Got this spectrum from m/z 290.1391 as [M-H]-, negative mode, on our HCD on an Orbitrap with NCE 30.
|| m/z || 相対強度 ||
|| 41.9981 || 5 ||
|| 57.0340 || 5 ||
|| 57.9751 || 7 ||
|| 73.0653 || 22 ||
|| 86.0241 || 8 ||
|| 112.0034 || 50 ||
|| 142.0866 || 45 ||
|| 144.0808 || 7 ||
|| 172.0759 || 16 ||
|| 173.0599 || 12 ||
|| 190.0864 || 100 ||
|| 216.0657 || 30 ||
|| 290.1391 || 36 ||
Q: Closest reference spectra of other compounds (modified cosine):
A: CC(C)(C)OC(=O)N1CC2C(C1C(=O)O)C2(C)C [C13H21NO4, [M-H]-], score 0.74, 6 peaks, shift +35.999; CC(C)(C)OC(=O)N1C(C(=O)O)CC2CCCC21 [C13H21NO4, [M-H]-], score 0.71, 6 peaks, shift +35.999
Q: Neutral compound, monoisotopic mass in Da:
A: 291.1471
Q: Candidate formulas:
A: C11H22ClN5O2 (+0.6 ppm), C17H22FNS (+2.3 ppm), C16H21NO4 (-2.3 ppm), C7H20F3N7S (+3.7 ppm), C9H21N7O2S (-4.7 ppm); 9 CHNOPSFCl formulas within 5 ppm
Q: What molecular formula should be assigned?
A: C16H21NO4
Q: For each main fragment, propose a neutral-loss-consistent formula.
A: 216.0657 C12H10NO3-; 190.0864 C11H12NO2-; 142.0866 C7H12NO2-; 112.0034 C4H2NO3-; 73.0653 C4H9O-
Q: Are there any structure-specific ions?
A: 41.9981 = cyanate
Q: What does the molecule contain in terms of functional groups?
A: carboxylic acid, carbamate, benzene ring, pyrrolidine
Q: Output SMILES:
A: c1(C2CC(C(=O)O)N(C(=O)OC(C)(C)C)C2)ccccc1
